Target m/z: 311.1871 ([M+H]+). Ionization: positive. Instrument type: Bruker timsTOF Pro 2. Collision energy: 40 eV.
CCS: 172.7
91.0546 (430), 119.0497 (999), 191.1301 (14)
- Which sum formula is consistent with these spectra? C18H22N4O
- Exercise: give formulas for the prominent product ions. 119.0497 C8H7O+, 91.0546 C7H7+
- Double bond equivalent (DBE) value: 10
- Which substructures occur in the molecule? amide; benzene ring; piperidine
- Predicted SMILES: Cc1ccccc1C(=O)N1CCCC(c2n[nH]c(C3CC3)n2)C1
